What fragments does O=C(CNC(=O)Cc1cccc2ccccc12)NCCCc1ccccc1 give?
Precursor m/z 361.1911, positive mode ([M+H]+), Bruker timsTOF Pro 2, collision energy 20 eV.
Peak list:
91.0543 : 6
119.0862 : 3
136.1128 : 100
170.0972 : 10
193.1350 : 31
198.0913 : 8
226.0863 : 12
361.1904 : 2
